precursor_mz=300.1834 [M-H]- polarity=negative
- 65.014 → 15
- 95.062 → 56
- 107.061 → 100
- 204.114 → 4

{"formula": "C16H23N5O", "smiles": "Cc1cc(C)n(CC(C)CNC(=O)c2cc(C3CC3)[nH]n2)n1", "name": "5-cyclopropyl-N-[3-(3,5-dimethyl-1H-pyrazol-1-yl)-2-methylpropyl]-1H-pyrazole-3-carboxamide", "instrument": "Bruker timsTOF Pro 2", "collision_energy": "40 eV", "ccs": "181.3"}
